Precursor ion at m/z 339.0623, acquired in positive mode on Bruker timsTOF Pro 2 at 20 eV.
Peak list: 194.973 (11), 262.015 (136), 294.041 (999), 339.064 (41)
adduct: [M+H]+
formula: C12H13F3N2O4S
smiles: COC1CC(C(N)=O)N(S(=O)(=O)c2ccc(F)c(F)c2F)C1
